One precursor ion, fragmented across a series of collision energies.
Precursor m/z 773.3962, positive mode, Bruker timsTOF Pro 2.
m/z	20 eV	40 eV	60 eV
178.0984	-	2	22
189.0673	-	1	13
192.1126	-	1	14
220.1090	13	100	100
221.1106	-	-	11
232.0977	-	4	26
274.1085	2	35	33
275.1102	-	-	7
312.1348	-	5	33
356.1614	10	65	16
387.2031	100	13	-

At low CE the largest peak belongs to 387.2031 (C20H27N4O4+); by high CE, 220.1090 (C11H14N3O2+) is largest.
Adduct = [2M+H]+
Formula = C20H26N4O4
Smiles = CCOc1ccc(NC(=O)C2CCC(=O)N(C)C2c2cnn(C)c2)cc1OC
